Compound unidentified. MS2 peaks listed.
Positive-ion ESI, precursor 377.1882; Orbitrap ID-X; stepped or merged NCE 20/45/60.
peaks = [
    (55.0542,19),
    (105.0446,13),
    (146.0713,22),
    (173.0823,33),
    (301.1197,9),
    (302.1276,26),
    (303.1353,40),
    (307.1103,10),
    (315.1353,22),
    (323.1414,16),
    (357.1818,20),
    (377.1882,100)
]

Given [M+H]+, one obtains M = 377.1882 - 1.0073 = 376.1809 Da.
With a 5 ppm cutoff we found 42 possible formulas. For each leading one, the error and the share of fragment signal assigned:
C17H26F2N2O5 -0.1 ppm, 76%
C15H28F4N2O2S +0.4 ppm, 85%
C21H21FN6 -0.7 ppm, 100%
C13H25FN8O2S +1.1 ppm, 86%
Fragment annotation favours C21H21FN6, with a -0.7 ppm error and RDBE of 14.
Given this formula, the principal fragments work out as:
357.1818 C21H21N6+, loss of hydrogen fluoride (FH)
315.1353 C18H15N6+, loss of C3H7F
303.1353 C17H15N6+, loss of C4H7F
302.1276 C17H14N6+, loss of C4H8F
173.0823 C9H9N4+, loss of C12H13FN2
146.0713 C8H8N3+, loss of C13H14FN3
55.0542 C4H7+, loss of C17H15FN6
Substructure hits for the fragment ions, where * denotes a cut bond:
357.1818 *c1c(Nc2ccc(-c3cn(C)cn3)cn2)cc2c(ncn2CC2CC2)c1C
315.1353 *Cn1cnc2c(C)c(*)c(Nc3ccc(-c4cn(C)cn4)cn3)cc21
303.1353 *c1c(Nc2ccc(-c3cn(C)cn3)cn2)cc2c(ncn2*)c1C
302.1276 *c1c(Nc2ccc(-c3cn(C)cn3)cn2)cc2c(ncn2*)c1C
Verdict: Cc1c(F)c(Nc2ccc(-c3cn(C)cn3)cn2)cc2c1ncn2CC1CC1 (formula C21H21FN6).
